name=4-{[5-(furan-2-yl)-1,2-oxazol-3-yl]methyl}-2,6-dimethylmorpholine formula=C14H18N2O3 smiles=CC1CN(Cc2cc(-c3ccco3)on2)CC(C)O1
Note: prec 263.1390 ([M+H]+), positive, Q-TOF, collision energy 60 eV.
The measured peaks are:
70.065;100 C4H8N+ / 84.081;71 C5H10N+ / 128.107;66 C7H14NO+ / 110.097;49 C7H12N+ /
71.073;39 C4H9N+ / 85.089;33 C5H11N+ / 95.073;27 C6H9N+ / 94.066;19 C6H8N+ /
86.060;17 C4H8NO+ / 95.012;16 / 98.097;9 C6H12N+ / 77.039;8 /
100.112;7 C6H14N+ / 80.049;7 C5H6N+ / 82.065;5 C5H8N+ / 68.050;5 C4H6N+
CCS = 162.2
